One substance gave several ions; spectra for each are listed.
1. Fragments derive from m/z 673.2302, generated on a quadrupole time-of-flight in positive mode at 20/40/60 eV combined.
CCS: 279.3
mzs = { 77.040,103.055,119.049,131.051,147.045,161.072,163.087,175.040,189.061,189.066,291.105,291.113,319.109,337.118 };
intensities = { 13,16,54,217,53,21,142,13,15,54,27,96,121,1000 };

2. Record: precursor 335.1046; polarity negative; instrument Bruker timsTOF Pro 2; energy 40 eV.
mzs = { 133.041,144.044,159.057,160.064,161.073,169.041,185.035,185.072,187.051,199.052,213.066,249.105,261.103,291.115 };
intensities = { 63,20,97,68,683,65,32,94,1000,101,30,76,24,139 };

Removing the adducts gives 336.1115 from 673.2302 as [2M+H]+; 336.1119 from 335.1046 as [M-H]-.
Molecular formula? C19H16N2O4
Main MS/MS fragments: from the [2M+H]+ precursor, 337.118 C19H17N2O4+, 319.109 C19H15N2O3+, 291.113 C18H15N2O2+, 163.087 C9H11N2O+, 131.051 C9H7O+
Assigned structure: O=C1CCc2cc(NC(=O)C3Cc4ccccc4C(=O)O3)ccc2N1
